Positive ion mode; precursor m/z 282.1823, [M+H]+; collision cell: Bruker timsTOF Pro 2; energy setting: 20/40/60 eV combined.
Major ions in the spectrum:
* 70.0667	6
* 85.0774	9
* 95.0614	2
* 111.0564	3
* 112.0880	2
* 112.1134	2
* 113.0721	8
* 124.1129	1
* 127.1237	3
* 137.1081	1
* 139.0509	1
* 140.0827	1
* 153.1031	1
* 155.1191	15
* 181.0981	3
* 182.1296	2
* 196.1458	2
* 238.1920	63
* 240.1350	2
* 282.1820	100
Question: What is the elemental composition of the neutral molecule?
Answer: C14H23N3O3
Question: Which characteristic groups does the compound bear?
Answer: lactam
Question: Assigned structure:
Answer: CC(C)N1CCCC(n2nc(C(C)(C)C)oc2=O)C1=O
Question: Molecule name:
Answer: 3-(5-tert-butyl-2-oxo-2,3-dihydro-1,3,4-oxadiazol-3-yl)-1-(propan-2-yl)piperidin-2-one
